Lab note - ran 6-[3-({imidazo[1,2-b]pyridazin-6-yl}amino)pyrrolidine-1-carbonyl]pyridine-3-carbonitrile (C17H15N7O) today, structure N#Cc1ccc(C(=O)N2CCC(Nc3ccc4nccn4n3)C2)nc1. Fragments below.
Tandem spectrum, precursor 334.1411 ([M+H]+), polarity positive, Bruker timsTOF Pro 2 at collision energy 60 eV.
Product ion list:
# above 30% of base peak
103.0297 135.0675
# 5-30%
76.0190 105.0456 108.0564 120.0566 173.0823
